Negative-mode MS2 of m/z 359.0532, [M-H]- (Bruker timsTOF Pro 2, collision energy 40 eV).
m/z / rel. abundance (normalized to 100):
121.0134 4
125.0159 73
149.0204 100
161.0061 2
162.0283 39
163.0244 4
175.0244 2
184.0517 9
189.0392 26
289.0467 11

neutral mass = 360.0601
fragments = 289.0467 C11H9ClF3N4-; 189.0392 C6H4F3N4-; 163.0244 C4H2F3N4-; 162.0283 C5H3F3N3-
formula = C14H12ClF3N4O2
groups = carboxylic acid, tertiary amine, benzene ring, trifluoromethyl, aryl chloride
smiles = O=C(O)c1cccc(Cl)c1CN1CCn2c(nnc2C(F)(F)F)C1
